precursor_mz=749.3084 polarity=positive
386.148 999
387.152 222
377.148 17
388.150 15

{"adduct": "[2M+Na]+", "formula": "C21H21N3O3", "precursor_ion": "C42H42N6NaO6+", "rdbe": "13", "instrument": "Bruker timsTOF Pro 2", "collision_energy": "20 eV", "ccs": "260.3"}
